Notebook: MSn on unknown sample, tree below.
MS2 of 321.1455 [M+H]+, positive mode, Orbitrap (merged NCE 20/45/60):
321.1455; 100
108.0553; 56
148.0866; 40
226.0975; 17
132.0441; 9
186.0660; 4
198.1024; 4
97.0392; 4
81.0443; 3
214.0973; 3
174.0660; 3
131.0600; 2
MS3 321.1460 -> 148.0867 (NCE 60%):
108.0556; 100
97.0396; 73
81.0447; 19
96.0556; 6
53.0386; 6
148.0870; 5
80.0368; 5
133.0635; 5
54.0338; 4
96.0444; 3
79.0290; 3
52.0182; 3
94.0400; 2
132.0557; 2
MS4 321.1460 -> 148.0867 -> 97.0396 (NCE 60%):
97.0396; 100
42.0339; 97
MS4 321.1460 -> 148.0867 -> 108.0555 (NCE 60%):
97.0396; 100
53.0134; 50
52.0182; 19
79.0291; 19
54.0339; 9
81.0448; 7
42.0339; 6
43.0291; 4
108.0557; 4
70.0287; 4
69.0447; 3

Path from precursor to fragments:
C17H17N6O+ -(C9H7N3O)-> C8H10N3+ -(C3H4)-> C5H6N3+
{"formula": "C17H16N6O", "smiles": "O=c1ccc(-c2ccncc2)nn1CC1CN(c2ncccn2)C1"}
